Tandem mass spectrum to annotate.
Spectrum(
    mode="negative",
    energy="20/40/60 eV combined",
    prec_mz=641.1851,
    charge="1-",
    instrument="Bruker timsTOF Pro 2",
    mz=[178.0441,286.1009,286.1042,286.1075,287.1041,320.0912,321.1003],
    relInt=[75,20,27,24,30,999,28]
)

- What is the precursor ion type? [2M-H]-
- Monoisotopic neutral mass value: 321.0970
- formula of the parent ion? C30H37N6O2S4-
- Main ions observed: 320.0912 C15H18N3OS2-, 178.0441 C8H8N3S-
- Annotate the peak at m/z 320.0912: C15H18N3OS2-
- Chemical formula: C15H19N3OS2
- How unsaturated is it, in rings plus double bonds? 8
- What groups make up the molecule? amide; thioether; thiophene; pyrazole
- Top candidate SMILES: O=C(CC1CCSCC1)Nc1ccnn1Cc1ccsc1
